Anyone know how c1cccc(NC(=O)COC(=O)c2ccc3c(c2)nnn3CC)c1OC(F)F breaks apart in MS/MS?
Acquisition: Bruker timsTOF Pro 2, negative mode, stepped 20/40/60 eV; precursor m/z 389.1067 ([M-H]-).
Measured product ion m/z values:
190.062 100
146.072 48
389.106 40
118.030 6
118.066 2
CCS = 193.1
